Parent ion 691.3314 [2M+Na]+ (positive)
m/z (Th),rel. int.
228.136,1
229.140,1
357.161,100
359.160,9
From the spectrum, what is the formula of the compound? C18H26N2O2S. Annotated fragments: 357.161 C18H26N2NaO2S+. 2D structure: Cc1nc(SC(C)C(=O)NC23CC4CC(CC(C4)C2)C3)oc1C. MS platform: Bruker timsTOF Pro 2. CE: 20/40/60 eV combined. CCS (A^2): 259.2.
